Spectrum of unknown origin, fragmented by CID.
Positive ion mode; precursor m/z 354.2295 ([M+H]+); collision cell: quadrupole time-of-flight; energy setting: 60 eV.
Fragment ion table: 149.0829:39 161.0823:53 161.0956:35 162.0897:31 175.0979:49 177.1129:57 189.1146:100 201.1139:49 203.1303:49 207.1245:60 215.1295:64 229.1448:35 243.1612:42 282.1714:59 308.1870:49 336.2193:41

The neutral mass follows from [M+H]+ as 354.2295 - 1.0073 = 353.2222 Da.
formula_candidates=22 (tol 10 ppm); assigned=C20H27N5O; error=+1.9 ppm; rdbe=10
Subformula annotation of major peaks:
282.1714 C16H20N5+, loss of C4H8O
215.1295 C12H15N4+, loss of C8H13NO
207.1245 C10H15N4O+, loss of C10H13N
189.1146 C10H13N4+, loss of C10H15NO
177.1129 C9H13N4+, loss of C11H15NO
Annotated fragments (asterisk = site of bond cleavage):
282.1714 *CN(*)c1cc(N2CCC(Cc3cccnc3)CC2)ncn1
Match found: C20H27N5O / C1CC(Cc2cccnc2)CCN1c1cc(N2CCCC2CO)ncn1
